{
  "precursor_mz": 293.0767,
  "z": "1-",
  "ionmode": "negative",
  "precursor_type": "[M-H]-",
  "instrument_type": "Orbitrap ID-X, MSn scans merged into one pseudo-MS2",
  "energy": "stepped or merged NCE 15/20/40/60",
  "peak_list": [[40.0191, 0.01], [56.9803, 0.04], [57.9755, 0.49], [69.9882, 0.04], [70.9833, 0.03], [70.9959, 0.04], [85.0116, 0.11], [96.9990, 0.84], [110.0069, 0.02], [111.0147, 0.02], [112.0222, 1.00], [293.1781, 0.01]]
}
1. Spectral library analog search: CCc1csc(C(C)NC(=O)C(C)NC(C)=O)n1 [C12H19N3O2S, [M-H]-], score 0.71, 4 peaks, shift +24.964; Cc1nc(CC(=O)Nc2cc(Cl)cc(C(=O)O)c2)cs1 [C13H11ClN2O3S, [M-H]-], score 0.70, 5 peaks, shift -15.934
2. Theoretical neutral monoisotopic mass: 294.0838
3. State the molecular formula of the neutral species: C14H15FN2O2S
4. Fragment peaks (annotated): 112.0222 C5H6NS-; 96.9990 C4H3NS-
5. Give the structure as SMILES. Cc1ncc(CN(C)C(C(=O)O)c2ccccc2F)s1
